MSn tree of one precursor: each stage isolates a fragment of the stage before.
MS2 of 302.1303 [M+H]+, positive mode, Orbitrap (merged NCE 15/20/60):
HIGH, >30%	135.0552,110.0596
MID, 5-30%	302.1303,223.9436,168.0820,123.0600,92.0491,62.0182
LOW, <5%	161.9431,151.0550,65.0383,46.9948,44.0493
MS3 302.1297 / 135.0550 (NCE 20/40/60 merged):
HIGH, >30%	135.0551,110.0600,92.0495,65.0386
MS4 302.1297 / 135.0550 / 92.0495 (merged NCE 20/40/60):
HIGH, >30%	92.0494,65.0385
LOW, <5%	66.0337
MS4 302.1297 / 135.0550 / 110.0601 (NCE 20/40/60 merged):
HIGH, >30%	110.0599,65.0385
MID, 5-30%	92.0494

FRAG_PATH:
C16H17FN3O2+, minus C9H10FNO gives C7H7N2O+, minus CHNO gives C6H6N+
{"formula": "C16H16FN3O2", "smiles": "O=C(NCc1ccccn1)N1CCOc2cccc(F)c2C1"}
